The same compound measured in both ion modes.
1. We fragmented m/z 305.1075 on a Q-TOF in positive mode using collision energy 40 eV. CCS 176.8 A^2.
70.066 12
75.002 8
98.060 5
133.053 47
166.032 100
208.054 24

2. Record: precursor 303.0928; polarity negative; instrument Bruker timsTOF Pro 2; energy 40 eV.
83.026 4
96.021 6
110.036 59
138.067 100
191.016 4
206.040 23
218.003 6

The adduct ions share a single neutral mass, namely 304.1002 from 305.1075 as [M+H]+, 304.1001 from 303.0928 as [M-H]-.
Q: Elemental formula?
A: C14H16N4O2S
Q: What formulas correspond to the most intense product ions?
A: from the [M-H]- precursor, 218.003 C9H4N3O2S-, 206.040 C9H8N3OS-, 83.026 C3H3N2O-
Q: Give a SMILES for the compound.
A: C1CC1NCC(=O)Nc1nc(-c2ccc(OC)cc2)ns1
